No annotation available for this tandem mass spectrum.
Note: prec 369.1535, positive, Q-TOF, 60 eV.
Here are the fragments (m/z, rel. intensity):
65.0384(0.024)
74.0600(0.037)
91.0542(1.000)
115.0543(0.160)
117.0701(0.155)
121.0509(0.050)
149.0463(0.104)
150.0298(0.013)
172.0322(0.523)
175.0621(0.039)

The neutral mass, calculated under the [M+H]+ assumption, is 369.1535 - 1.0073 = 368.1462 Da.
Accurate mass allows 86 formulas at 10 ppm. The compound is C17H19F3N4O2 (+0.6 ppm, 9 rings plus double bonds).
Major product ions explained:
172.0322 C6H4F2N3O+, loss of C11H16FNO
149.0463 C6H5N4O+, loss of C11H15F3O
121.0509 C5H5N4+, loss of C12H15F3O2
117.0701 C9H9+, loss of C8H11F3N4O2
115.0543 C9H7+, loss of C8H13F3N4O2
91.0542 C7H7+, loss of C10H13F3N4O2; benzyl/tropylium
74.0600 C3H8NO+, loss of C14H12F3N3O
Structural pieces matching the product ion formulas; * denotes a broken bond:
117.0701 *CC(*)Cc1ccccc1
115.0543 *CC(*)Cc1ccccc1
91.0542 *Cc1ccccc1
Assigned: 2-benzyl-N-[1-methyl-3-(trifluoromethyl)-1H-pyrazol-4-yl]morpholine-4-carboxamide / C17H19F3N4O2 / Cn1cc(NC(=O)N2CCOC(Cc3ccccc3)C2)c(C(F)(F)F)n1
